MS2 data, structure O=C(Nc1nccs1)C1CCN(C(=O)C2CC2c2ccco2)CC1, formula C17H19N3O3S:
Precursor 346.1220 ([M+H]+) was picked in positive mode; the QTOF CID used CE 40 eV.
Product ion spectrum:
peak_mz=77.0392; i=42; ann=C6H5+
peak_mz=79.0548; i=78; ann=C6H7+
peak_mz=84.0814; i=21; ann=C5H10N+
peak_mz=94.0656; i=4; ann=C6H8N+
peak_mz=101.0173; i=64; ann=C3H5N2S+
peak_mz=107.0496; i=100; ann=C7H7O+
peak_mz=112.0763; i=94; ann=C6H10NO+
peak_mz=126.9967; i=3; ann=C4H3N2OS+
peak_mz=135.0445; i=88; ann=C8H7O2+
peak_mz=193.0429; i=2; ann=C9H9N2OS+
peak_mz=212.0855; i=4; ann=C9H14N3OS+
peak_mz=218.1185; i=2; ann=C13H16NO2+
CCS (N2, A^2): 175.3
